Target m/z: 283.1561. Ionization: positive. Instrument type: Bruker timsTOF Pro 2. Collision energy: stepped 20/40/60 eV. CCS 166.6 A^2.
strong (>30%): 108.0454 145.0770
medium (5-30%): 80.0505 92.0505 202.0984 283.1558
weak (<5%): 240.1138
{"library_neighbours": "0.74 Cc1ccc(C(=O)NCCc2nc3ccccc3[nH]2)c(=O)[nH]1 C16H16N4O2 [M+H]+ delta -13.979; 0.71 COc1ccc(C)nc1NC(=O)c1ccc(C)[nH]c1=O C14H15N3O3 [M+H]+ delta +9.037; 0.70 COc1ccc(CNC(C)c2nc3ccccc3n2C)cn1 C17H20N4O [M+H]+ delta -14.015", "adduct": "[M+H]+", "neutral_mass": "282.1481", "candidate_formulas": "C16H18N4O (+2.7 ppm), C15H23ClN2O (-3.8 ppm), C16H26S2 (+4.4 ppm); 19 CHNOPSFCl formulas within 10 ppm", "formula": "C16H18N4O", "precursor_ion": "C16H19N4O+", "fragments": "202.0984 C11H12N3O+; 145.0770 C9H9N2+; 108.0454 C6H6NO+; 92.0505 C6H6N+; 80.0505 C5H6N+", "smiles": "CN(CCc1nc2ccccc2[nH]1)C(=O)c1cccn1C"}
